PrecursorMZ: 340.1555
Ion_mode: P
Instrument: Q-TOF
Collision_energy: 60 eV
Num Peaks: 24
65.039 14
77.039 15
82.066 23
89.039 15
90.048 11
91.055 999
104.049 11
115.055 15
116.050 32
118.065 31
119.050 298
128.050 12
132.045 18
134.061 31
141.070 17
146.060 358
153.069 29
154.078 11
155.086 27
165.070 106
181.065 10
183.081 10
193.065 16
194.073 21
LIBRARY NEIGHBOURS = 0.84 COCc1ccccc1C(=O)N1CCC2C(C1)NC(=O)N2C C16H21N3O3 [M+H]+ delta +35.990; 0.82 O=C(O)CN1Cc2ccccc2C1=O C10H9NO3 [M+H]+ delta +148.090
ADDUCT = [M+H]+
NEUTRAL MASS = 339.1471
FORMULA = C20H21NO4
DIAGNOSTIC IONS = 91.055 = benzyl/tropylium
GROUPS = carboxylic acid, amide, benzene ring, piperidine
SMILES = O=C(O)C1CCN(C(=O)c2ccccc2COc2ccccc2)CC1
